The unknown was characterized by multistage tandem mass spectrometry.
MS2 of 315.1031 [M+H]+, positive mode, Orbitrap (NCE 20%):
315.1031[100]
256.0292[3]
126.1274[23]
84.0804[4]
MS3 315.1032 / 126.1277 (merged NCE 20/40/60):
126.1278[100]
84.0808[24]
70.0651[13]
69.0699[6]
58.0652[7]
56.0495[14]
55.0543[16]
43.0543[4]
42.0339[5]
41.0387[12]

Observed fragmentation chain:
C15H21Cl2N2O+, minus C7H5Cl2NO gives C8H16N+
So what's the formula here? C15H20Cl2N2O. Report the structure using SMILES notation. CC(C)N1CCC(NC(=O)c2c(Cl)cccc2Cl)CC1.
